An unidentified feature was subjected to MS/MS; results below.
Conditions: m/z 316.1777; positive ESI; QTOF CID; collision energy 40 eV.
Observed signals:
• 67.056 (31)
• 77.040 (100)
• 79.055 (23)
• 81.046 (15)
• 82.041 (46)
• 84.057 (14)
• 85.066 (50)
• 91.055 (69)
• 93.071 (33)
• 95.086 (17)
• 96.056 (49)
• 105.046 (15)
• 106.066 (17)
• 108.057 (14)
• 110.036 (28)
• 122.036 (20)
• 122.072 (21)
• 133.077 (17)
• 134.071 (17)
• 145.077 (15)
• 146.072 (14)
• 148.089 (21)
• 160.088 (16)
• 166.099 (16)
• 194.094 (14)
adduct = [M+H]+
formula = C16H21N5O2
smiles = C#CCCC1(CCC(=O)Nc2cnn(CC3CCCO3)c2)N=N1
name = 3-[3-(but-3-yn-1-yl)-3H-diazirin-3-yl]-N-{1-[(oxolan-2-yl)methyl]-1H-pyrazol-4-yl}propanamide
